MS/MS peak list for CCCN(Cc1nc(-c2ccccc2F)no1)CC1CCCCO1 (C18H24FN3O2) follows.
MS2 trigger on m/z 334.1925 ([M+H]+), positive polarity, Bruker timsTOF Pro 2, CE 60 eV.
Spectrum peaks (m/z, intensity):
m/z, height
77.039, 16
79.055, 37
81.071, 36
85.065, 11
86.097, 44
97.066, 17
99.081, 10
110.097, 7
128.108, 10
142.123, 19
170.155, 100
Collision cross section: 180.7
